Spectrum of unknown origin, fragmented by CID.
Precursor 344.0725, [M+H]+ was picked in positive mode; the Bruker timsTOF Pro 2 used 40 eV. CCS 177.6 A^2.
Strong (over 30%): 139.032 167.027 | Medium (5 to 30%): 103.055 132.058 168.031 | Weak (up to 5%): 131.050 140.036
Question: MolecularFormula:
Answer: C15H18ClNO4S
Question: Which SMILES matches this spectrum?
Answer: c1c(Cl)ccc2c1C(C(=O)NC1CCS(=O)(=O)CC1)CCO2
